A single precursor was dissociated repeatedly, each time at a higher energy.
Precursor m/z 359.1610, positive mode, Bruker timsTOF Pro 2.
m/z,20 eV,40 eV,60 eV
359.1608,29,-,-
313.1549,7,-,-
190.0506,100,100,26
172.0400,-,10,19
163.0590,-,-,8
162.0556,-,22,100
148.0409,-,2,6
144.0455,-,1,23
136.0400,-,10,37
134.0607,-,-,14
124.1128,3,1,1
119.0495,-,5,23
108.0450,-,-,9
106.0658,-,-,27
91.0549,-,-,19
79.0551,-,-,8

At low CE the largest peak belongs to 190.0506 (C10H8NO3+); by high CE, 162.0556 (C9H8NO2+) is largest.
1. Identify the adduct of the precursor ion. [M+H]+
2. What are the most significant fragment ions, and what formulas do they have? 190.0506 C10H8NO3+; 172.0400 C10H6NO2+; 162.0556 C9H8NO2+; 144.0455 C9H6NO+; 136.0400 C7H6NO2+; 134.0607 C8H8NO+; 119.0495 C8H7O+; 106.0658 C7H8N+
3. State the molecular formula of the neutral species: C19H22N2O5
4. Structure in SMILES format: CC1Oc2c(cccc2C(=O)N2C(C(=O)O)CC3CCCCC32)NC1=O
